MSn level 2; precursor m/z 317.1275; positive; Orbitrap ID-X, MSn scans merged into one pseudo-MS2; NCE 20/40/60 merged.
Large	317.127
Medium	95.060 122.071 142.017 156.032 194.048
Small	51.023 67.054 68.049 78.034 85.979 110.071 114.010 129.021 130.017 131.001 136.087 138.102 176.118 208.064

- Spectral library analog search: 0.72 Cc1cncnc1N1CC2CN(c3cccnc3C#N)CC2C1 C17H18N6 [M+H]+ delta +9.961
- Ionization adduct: [M+H]+
- Possible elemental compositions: C15H17ClN6 (-0.3 ppm), C10H14F2N8O2 (-1.8 ppm), C14H27Cl2FS (+2.4 ppm), C11H24O8S (+3.3 ppm), C13H21FN4S2 (+3.3 ppm); 27 CHNOPSFCl formulas within 5 ppm
- Empirical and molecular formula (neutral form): C15H17ClN6
- The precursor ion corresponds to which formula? C15H18ClN6+
- Major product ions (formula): 194.048 C9H9ClN3+, 156.032 C6H7ClN3+, 142.017 C5H5ClN3+, 138.102 C7H12N3+, 136.087 C7H10N3+, 122.071 C6H8N3+, 95.060 C5H7N2+
- Calculate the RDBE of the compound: 10
- Predicted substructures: pyrrolidine, pyrimidine, aryl chloride
- Structure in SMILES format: Cc1ccc(N2CC3CN(c4ncc(Cl)cn4)CC3C2)nn1
